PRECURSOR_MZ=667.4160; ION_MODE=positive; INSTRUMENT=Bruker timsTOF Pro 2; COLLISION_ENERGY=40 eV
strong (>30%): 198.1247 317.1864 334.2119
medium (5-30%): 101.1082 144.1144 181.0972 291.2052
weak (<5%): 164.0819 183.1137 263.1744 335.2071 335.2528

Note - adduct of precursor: [2M+H]+. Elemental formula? C18H27N3O3. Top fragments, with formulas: 334.2119 C18H28N3O3+, 317.1864 C18H25N2O3+, 291.2052 C17H27N2O2+, 198.1247 C9H16N3O2+, 181.0972 C9H13N2O2+, 164.0819 C8H10N3O+, 144.1144 C6H14N3O+, 101.1082 C5H13N2+. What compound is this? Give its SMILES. Cc1cc(C)c(C)c(OCCC(=O)N2CCCN(C(N)=O)CC2)c1.
